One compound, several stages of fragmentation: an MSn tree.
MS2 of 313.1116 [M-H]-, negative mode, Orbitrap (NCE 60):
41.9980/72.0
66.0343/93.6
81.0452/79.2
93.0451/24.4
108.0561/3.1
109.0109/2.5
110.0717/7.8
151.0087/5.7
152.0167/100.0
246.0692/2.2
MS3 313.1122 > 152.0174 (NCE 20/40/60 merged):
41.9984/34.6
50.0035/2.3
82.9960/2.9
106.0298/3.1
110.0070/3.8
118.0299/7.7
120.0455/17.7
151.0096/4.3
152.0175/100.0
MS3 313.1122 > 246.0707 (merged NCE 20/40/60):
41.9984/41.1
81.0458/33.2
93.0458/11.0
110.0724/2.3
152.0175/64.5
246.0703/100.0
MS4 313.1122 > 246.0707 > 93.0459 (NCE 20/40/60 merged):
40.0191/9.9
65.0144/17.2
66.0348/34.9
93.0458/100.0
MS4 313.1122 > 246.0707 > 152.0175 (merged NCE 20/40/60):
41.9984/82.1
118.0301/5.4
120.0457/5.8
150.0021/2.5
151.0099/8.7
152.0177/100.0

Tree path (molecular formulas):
C16H17N4OS- -(C9H11N3)-> C7H6NOS-
C16H17N4OS- -(C4H5N)-> C12H12N3OS- -(C7H7NOS)-> C5H5N2-
C16H17N4OS- -(C4H5N)-> C12H12N3OS- -(C5H6N2)-> C7H6NOS-
Formula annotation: C16H18N4OS. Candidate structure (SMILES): O=C(CC(c1ccsc1)n1cccc1)NCCc1cnc[nH]1.
